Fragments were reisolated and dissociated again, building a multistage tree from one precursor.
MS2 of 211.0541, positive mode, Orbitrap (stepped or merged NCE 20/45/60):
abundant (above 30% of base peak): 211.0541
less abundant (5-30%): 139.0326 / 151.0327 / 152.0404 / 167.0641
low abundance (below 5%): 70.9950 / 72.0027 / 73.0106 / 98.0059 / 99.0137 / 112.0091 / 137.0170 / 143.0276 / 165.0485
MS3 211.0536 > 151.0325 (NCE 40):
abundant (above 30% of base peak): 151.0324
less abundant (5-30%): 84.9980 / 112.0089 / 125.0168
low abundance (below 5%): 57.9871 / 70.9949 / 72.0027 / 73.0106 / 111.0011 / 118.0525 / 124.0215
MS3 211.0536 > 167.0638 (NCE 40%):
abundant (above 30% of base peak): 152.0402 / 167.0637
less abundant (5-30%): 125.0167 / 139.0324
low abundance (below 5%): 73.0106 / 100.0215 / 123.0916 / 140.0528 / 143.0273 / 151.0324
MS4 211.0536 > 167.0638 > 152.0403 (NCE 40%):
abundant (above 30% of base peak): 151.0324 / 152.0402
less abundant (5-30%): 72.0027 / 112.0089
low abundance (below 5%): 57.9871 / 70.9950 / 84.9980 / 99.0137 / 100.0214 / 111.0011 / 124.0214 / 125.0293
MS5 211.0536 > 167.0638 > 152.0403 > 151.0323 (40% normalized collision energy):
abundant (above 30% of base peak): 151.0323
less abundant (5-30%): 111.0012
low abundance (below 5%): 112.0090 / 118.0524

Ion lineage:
C9H11N2O2S+ -(C2H4O2)-> C7H7N2S+
C9H11N2O2S+ -(CO2)-> C8H11N2S+ -(CH3)-> C7H8N2S+ -(H)-> C7H7N2S+
1. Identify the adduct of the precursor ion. [M+H]+
2. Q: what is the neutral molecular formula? C9H10N2O2S
3. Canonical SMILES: CCc1nc2sc(C)cn2c1C(=O)O
4. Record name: 6-Ethyl-2-methylimidazo[2,1-b]thiazole-5-carboxylic acid
